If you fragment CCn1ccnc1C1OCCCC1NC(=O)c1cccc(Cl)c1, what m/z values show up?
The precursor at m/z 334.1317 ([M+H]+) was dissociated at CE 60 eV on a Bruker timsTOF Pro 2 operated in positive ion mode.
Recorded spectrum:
**Medium** 179.119 151.087 137.072 123.056 121.077 110.084 109.077 82.053 81.046 75.024
**Large** 138.995 111.000
Collision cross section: 180.5
